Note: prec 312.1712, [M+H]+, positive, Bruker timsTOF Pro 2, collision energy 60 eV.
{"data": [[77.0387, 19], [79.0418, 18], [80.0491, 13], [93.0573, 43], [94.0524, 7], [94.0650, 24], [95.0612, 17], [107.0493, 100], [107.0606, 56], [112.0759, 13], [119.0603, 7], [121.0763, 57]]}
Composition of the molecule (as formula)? C18H21N3O2
SMILES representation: O=C(CCc1ccc(O)cc1)N1CCN(c2ccncc2)CC1
